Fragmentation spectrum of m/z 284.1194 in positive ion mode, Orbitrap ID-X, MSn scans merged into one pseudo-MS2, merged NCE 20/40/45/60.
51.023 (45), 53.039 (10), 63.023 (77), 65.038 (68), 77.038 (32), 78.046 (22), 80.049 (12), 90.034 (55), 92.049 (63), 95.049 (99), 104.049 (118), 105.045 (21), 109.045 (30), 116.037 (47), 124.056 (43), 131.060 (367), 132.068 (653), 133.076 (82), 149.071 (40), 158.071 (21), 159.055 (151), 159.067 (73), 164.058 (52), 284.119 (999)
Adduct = [M+H]+
Candidate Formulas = C16H14FN3O (+0.1 ppm), C8H18FN5O3S (+2.4 ppm), C11H14F5N3 (+4.7 ppm); 9 CHNOPSFCl formulas within 5 ppm
Formula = C16H14FN3O
Fragments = 159.055 C9H7N2O+, 132.068 C8H8N2+, 131.060 C8H7N2+
Smiles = n1(C)cnc2cc(C(=O)Nc3cc(F)ccc3C)ccc21
Name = N-(5-fluoro-2-methylphenyl)-1-methyl-1H-1,3-benzodiazole-5-carboxamide
